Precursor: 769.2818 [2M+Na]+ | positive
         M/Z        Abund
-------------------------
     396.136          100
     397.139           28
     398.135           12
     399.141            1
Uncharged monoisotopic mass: 373.1460. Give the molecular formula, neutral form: C19H23N3O3S. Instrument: Bruker timsTOF Pro 2. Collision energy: stepped 20/40/60 eV. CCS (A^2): 262.6.
